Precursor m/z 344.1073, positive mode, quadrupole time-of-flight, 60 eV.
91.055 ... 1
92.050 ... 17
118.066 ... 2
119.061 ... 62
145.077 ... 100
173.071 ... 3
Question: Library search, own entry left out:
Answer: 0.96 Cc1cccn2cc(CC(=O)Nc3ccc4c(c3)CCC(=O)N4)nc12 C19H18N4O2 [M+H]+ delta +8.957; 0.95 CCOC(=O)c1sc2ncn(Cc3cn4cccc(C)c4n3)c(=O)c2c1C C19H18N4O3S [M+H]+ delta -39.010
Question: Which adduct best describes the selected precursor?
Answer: [M+H]+
Question: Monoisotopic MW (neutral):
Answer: 343.0991
Question: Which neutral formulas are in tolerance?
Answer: C8H17F4N3O7 (-0.7 ppm), C17H17N3O3S (+2.8 ppm), C9H22ClN7OS2 (-4.5 ppm); 80 CHNOPSFCl formulas within 10 ppm
Question: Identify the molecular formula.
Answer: C17H17N3O3S
Question: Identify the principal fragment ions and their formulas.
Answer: 145.077 C9H9N2+, 119.061 C7H7N2+, 92.050 C6H6N+
Question: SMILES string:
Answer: Cc1cccn2cc(CC(=O)Nc3ccccc3S(C)(=O)=O)nc12
